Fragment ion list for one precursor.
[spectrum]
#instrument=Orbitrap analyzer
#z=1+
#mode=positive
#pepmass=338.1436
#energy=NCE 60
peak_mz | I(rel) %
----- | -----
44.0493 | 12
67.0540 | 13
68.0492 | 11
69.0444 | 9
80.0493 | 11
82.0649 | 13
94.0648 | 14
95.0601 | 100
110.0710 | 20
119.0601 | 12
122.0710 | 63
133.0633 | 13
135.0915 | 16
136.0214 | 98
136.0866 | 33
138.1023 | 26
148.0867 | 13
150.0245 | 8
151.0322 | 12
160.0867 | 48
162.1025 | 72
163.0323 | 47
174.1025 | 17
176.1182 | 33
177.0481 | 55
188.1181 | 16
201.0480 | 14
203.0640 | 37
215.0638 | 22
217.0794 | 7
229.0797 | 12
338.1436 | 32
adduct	[M+H]+
neutral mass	337.1361
formula	C18H19N5S
rdbe	12
smiles	Cc1ccc(N2CC3CN(c4nc5ccccc5s4)CC3C2)nn1
